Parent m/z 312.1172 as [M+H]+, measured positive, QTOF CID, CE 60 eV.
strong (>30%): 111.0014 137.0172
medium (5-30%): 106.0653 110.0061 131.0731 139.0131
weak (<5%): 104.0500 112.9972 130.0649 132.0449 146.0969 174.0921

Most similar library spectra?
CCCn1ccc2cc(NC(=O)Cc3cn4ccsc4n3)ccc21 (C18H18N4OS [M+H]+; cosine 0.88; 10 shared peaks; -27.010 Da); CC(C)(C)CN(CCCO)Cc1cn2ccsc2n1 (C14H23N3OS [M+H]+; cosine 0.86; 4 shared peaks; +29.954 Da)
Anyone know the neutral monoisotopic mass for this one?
311.1092
Neutral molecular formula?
C17H17N3OS
Peak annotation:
174.0921 C11H12NO+, 137.0172 C6H5N2S+, 131.0731 C9H9N+, 106.0653 C7H8N+, 104.0500 C7H6N+
Compound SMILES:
CC1CCc2ccccc2N1C(=O)Cc1cn2ccsc2n1
